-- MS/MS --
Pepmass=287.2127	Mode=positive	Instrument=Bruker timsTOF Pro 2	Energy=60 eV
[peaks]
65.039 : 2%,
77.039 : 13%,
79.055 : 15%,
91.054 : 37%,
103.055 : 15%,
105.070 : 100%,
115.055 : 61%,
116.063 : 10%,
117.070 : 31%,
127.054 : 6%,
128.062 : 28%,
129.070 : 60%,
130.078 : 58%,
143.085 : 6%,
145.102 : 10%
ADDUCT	[M+H]+
NEUTRAL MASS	286.2045
FORMULA	C18H26N2O
SMILES	Cc1ccccc1C1CC(N(C(=O)C(C)CN)C2CC2)C1
